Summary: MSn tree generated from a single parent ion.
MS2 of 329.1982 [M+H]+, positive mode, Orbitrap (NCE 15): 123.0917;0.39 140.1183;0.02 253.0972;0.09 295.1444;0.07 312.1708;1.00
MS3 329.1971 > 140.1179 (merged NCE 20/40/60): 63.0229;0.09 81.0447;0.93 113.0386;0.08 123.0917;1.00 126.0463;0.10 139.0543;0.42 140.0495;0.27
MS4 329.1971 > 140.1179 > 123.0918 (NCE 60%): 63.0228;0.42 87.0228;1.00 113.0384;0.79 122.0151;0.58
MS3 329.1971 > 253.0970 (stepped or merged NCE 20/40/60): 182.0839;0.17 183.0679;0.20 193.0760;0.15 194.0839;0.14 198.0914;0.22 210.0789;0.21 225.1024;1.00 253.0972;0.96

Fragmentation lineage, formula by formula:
C18H25N4O2+ -(C11H11NO2)-> C7H14N3+ -(H3N)-> C7H11N2+
C18H25N4O2+ -(C3H12N2)-> C15H13N2O2+
- Identify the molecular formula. C18H24N4O2
- In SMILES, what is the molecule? COc1cccc2c1CCC2(N)C(=O)NCc1ccn(C(C)C)n1
